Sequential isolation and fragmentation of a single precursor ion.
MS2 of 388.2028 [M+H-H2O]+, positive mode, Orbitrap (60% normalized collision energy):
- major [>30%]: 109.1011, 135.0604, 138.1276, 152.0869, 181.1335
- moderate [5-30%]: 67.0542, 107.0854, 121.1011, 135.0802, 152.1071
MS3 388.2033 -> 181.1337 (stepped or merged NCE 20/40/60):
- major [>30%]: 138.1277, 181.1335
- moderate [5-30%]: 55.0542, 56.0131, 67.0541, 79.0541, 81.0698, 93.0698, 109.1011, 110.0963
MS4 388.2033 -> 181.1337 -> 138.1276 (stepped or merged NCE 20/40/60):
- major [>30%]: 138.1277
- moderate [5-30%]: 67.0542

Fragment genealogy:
C21H27FN3O3+ -(C11H10FNO2)-> C10H17N2O+ -(CHNO)-> C9H16N+
Which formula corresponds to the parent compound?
C21H28FN3O4
Molecular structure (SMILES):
CC(NC(=O)CN1C(=O)NC2(CC(C)CC(C)C2)C1=O)C(O)c1ccc(F)cc1
